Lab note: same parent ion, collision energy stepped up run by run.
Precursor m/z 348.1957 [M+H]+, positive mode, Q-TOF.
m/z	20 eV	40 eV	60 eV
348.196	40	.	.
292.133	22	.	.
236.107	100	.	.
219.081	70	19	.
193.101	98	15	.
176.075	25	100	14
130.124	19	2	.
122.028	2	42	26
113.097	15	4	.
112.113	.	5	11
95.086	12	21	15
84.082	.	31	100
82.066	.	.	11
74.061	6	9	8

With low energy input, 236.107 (C8H18N3O3S+) is the prominent product ion; with high energy input, 84.082 (C5H10N+) is.
fragments	292.133 C11H22N3O4S+; 236.107 C8H18N3O3S+; 219.081 C8H15N2O3S+; 176.075 C7H14NO2S+; 130.124 C7H16NO+; 122.028 C3H8NO2S+; 113.097 C7H13O+; 112.113 C7H14N+
formula	C15H29N3O4S
smiles	CCS(=O)(=O)N1CCC(NC(=O)NC2CCOC(C)(C)C2)CC1
name	1-(2,2-dimethyloxan-4-yl)-3-[1-(ethanesulfonyl)piperidin-4-yl]urea
